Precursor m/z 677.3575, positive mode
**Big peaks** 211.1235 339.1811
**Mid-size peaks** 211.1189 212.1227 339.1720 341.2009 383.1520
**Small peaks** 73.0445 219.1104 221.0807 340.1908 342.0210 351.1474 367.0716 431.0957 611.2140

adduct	[2M+H]+
formula	C19H22N4O2
smiles	O=C1CCC(C(=O)NC2CCCc3c2cnn3Cc2ccccc2)N1
instrument	Bruker timsTOF Pro 2
collision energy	40 eV
ccs	246.2
